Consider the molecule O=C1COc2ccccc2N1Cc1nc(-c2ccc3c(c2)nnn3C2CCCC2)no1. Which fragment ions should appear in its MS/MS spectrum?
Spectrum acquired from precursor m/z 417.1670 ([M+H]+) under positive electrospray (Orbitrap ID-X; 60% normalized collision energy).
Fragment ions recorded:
69.0697=4% = C5H9+
90.0337=3% = C6H4N+
106.0649=4% = C7H8N+
107.0490=5% = C7H7O+
117.0444=5%
120.0441=5% = C7H6NO+
132.0442=6% = C8H6NO+
133.0521=3% = C8H7NO+
134.0599=56% = C8H8NO+
145.0507=100%
146.0584=2%
149.0470=14% = C8H7NO2+
150.0547=3% = C8H8NO2+
160.0391=15% = C9H6NO2+
160.0619=4% = C7H6N5+
161.0456=5%
162.0549=16% = C9H8NO2+
201.0644=30% = C9H7N5O+
243.0629=2% = C10H7N6O2+
349.1039=21% = C17H13N6O3+
